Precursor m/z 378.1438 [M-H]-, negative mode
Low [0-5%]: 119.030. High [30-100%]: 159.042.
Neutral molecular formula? C19H20F3N3O2. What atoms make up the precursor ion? C19H19F3N3O2-. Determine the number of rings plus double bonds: 10. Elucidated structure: O=C(Cc1cccc(C(F)(F)F)c1)NCc1cccnc1N1CCOCC1. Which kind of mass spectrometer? Bruker timsTOF Pro 2. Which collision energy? 60 eV. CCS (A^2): 187.9.
